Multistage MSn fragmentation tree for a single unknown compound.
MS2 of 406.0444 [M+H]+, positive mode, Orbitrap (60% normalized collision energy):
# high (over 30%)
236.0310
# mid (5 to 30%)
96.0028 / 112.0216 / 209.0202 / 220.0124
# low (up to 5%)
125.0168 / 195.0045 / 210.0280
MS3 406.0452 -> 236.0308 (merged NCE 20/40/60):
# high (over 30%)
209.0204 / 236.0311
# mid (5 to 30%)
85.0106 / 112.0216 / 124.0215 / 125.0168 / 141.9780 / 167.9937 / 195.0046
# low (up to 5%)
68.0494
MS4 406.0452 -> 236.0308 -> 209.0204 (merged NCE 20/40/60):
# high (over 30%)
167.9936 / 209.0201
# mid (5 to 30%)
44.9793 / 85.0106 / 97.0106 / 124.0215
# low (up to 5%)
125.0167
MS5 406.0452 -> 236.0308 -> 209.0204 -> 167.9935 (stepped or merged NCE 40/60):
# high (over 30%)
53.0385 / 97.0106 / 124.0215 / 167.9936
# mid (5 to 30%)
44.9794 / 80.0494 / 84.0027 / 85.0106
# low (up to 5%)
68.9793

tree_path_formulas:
C18H17ClN3O2S2+ -(C8H7ClO2)-> C10H10N3S2+ -(CHN)-> C9H9N2S2+ -(C2H3N)-> C7H6NS2+
Formula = C18H16ClN3O2S2
Class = Benzenoids > Phenol ethers
Name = GNF-Pf-2618
Smiles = Cc1nc(-c2nc3c(s2)CN(C(=O)COc2ccc(Cl)cc2)CC3)cs1
